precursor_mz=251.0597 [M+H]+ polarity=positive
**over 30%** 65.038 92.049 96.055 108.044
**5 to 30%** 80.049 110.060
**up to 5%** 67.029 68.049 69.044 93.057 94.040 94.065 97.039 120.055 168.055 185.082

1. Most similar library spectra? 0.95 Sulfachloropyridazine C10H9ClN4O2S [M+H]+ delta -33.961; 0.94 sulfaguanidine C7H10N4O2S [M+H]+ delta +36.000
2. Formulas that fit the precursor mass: C10H10N4O2S (-0.1 ppm), C5H13F2N2O5P (-2.4 ppm), C7H14ClF3N2S (+2.4 ppm); 14 CHNOPSFCl formulas within 5 ppm
3. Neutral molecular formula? C10H10N4O2S
4. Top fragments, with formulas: 96.055 C4H6N3+; 94.065 C6H8N+; 92.049 C6H6N+
5. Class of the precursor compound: Benzenoids > Benzene and substituted derivatives > Benzenesulfonamides
6. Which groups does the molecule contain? aniline nitrogen, sulfonamide, benzene ring, pyrimidine
7. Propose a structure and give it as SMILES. Nc1ccc(S(=O)(=O)Nc2ncccn2)cc1
8. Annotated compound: sulfadiazine
9. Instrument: Orbitrap ID-X
10. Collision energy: NCE 60
